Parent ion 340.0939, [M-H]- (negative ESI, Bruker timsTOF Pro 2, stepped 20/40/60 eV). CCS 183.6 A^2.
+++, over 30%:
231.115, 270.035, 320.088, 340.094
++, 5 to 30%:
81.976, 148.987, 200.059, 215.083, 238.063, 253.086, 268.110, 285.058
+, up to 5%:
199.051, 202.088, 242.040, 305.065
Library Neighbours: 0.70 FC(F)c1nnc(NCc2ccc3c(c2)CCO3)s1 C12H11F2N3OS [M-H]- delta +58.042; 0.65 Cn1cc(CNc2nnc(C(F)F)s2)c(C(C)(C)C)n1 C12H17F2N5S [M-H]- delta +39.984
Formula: C15H17F2N3O2S
Fragments: 320.088 C15H15FN3O2S-; 305.065 C14H12FN3O2S-; 285.058 C14H11N3O2S-
Smiles: FC(F)c1nnc(NCc2cc(CC=C)c(OC)c(OC)c2)s1
